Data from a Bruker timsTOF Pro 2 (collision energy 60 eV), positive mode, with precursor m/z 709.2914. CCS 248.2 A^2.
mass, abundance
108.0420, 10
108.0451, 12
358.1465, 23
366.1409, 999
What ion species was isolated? [2M+Na]+
Write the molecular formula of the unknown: C16H20F3N3O2
Structure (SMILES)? CC(C)C(=O)NC1CCCN(C(=O)c2cccnc2C(F)(F)F)C1
